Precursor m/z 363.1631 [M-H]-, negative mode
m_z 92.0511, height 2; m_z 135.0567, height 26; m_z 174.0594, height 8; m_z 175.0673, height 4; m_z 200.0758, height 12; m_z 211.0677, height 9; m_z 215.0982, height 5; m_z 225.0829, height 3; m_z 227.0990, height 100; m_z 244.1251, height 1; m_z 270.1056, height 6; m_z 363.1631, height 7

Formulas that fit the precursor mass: C18H30F2OS2 (-0.7 ppm), C21H21FN4O (+1.2 ppm), C10H23F3N6O5 (+6.0 ppm); 67 CHNOPSFCl formulas within 10 ppm. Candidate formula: C21H21FN4O. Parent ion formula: C21H20FN4O-. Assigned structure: Cc1ccc(C(=O)N2CCCCC2c2ncc(-c3cccc(F)c3)[nH]2)cn1. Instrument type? Bruker timsTOF Pro 2. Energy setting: 40 eV. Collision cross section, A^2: 192.6.
